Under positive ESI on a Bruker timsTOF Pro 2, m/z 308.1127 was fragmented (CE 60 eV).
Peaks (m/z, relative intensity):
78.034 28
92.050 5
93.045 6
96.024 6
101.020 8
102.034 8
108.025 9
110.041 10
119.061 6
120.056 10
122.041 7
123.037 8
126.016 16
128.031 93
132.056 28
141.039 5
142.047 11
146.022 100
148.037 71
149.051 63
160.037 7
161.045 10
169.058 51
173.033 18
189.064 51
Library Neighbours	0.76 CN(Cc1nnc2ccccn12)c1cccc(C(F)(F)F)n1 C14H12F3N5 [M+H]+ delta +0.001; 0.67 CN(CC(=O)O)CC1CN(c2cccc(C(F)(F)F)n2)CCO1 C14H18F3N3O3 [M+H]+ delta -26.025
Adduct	[M+H]+
Neutral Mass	307.1045
Formula	C14H12F3N5
Groups	pyridine, trifluoromethyl
Smiles	CN(Cc1nnc2ccccn12)c1ncccc1C(F)(F)F
Name	N-methyl-N-({[1,2,4]triazolo[4,3-a]pyridin-3-yl}methyl)-3-(trifluoromethyl)pyridin-2-amine
